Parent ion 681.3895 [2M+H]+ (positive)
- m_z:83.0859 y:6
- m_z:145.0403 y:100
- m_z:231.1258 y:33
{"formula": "C19H24N4O2", "fragments": "231.1258 C12H15N4O+; 145.0403 C8H5N2O+; 83.0859 C6H11+", "smiles": "O=C(c1ccc2[nH]cnc2c1)N1CCN(C(=O)C2CCCCC2)CC1", "name": "5-(4-cyclohexanecarbonylpiperazine-1-carbonyl)-1H-1,3-benzodiazole", "instrument": "Bruker timsTOF Pro 2", "collision_energy": "60 eV", "ccs": "264.4"}
